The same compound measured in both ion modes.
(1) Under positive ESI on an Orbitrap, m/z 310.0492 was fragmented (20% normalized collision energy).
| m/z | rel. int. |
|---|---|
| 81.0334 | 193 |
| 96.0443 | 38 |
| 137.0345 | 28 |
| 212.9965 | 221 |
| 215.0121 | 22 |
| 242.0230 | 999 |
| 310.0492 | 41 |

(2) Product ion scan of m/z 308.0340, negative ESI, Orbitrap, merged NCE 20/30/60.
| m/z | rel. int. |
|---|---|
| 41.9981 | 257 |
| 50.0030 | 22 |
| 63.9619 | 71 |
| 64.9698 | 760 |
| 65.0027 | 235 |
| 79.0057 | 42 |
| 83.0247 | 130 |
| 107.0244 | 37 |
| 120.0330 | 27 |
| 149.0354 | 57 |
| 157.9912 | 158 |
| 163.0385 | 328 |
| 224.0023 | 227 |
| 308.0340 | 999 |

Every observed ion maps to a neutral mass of 309.0419 from 310.0492 as [M+H]+; 309.0413 from 308.0340 as [M-H]-.
1. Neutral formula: C12H11N3O5S
2. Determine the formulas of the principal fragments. from the [M+H]+ precursor, 242.0230 C8H8N3O4S+, 212.9965 C7H5N2O4S+, 96.0443 C5H6NO+, 81.0334 C5H5O+
3. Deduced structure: Cc1nnc(-c2ccc(S(=O)(=O)NCc3ccco3)o2)o1
4. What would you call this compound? N-[(FURAN-2-YL)METHYL]-5-(5-METHYL-1,3,4-OXADIAZOL-2-YL)FURAN-2-SULFONAMIDE
